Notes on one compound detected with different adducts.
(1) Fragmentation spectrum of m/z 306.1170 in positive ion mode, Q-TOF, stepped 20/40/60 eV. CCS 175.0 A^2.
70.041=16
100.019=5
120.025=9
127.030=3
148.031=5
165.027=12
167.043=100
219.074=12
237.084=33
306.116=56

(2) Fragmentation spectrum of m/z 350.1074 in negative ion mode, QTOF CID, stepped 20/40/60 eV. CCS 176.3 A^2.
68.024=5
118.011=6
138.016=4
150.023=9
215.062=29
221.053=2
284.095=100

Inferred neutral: 305.1097 from 306.1170 as [M+H]+, 305.1092 from 350.1074 as [M+HCOO]-
Formula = C14H13F2N5O
Fragments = from the [M+HCOO]- precursor, 284.095 C14H11FN5O-, 215.062 C12H8FN2O-, 138.016 C7H2F2N-, 68.024 C2H2N3-
Smiles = N#Cc1cc(F)c(N2CCC(O)(Cn3ccnn3)C2)c(F)c1
